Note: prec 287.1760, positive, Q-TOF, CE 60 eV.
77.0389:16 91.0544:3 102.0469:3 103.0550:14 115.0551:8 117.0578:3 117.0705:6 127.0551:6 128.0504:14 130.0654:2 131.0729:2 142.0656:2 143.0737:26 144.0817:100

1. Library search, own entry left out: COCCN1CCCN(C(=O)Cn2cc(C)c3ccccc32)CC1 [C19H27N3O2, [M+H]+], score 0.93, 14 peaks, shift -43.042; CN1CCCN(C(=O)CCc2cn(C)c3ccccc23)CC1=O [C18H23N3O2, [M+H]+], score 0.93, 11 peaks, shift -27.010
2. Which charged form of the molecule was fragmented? [M+H]+
3. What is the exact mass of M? 286.1681
4. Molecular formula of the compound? C17H22N2O2
5. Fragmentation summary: 144.0817 C10H10N+, 143.0737 C10H9N+, 128.0504 C9H6N+, 115.0551 C9H7+, 77.0389 C6H5+
6. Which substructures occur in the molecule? amide; benzene ring; indole
7. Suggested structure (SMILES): c1(CC(=O)NCCC2CCCO2)cn(C)c2ccccc12
